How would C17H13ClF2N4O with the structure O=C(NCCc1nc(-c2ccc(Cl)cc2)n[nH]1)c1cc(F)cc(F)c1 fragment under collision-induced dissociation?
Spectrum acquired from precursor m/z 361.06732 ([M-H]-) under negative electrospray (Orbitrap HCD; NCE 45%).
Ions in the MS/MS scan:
ms2 = [(41.99837, 15, "CNO-"), (113.02097, 2, "C6H3F2-"), (156.02692, 2, "C7H4F2NO-"), (192.03360, 100, "C9H7ClN3-"), (204.03364, 20, "C10H7ClN3-"), (247.03956, 14, "C11H8ClN4O-"), (361.06825, 3, "C17H12ClF2N4O-")]
